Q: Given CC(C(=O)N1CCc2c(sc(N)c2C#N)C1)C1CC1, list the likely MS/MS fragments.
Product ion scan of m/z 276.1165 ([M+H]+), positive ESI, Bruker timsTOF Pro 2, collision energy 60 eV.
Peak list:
90.0346 (255, C6H4N+), 97.0112 (298), 105.0454 (646), 106.0529 (336), 117.0452 (225), 118.0528 (525), 122.0069 (426, C6H4NS+), 123.0142 (377, C6H5NS+), 149.0167 (325, C7H5N2S+), 150.0250 (931, C7H6N2S+), 151.0322 (999, C7H7N2S+)
